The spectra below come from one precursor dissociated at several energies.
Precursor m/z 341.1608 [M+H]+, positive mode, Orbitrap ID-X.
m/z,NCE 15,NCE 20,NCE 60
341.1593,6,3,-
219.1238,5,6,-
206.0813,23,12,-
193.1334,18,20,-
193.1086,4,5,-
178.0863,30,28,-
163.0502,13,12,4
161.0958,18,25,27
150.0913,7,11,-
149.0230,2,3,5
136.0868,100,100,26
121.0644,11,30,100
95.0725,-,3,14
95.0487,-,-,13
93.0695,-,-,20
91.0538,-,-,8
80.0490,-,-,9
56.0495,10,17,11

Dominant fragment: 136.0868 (C7H10N3+) at low energy, 121.0644 (C8H9O+) at high energy.
- Formula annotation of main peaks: 178.0863 C10H12NO2+; 150.0913 C9H12NO+; 136.0868 C7H10N3+; 121.0644 C8H9O+; 95.0725 C6H9N+; 95.0487 C6H7O+; 93.0695 C7H9+; 56.0495 C3H6N+
- Determine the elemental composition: C18H20N4O3
- In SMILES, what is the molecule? C(C)(Oc1ccccc1)C(=O)NCc1nc(-c2cccn2CC)no1
